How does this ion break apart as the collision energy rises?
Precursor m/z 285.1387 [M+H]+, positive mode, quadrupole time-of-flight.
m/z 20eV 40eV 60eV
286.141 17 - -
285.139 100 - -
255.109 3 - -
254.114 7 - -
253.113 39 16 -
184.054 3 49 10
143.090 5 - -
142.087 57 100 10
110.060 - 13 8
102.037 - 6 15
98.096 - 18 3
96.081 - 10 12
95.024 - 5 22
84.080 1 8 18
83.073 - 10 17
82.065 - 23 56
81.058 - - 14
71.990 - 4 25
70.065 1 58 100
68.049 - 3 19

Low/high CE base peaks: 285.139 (C12H21N4O2S+) / 70.065 (C4H8N+).
1. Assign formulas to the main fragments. 253.113 C11H17N4OS+; 142.087 C7H12NO2+; 110.060 C6H8NO+; 98.096 C6H12N+; 96.081 C6H10N+; 95.024 C4H3N2O+; 84.080 C5H10N+; 83.073 C5H9N+
2. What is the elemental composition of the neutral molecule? C12H20N4O2S
3. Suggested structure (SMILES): COC(=O)N1CCCC(Nc2nc(C(C)C)ns2)C1
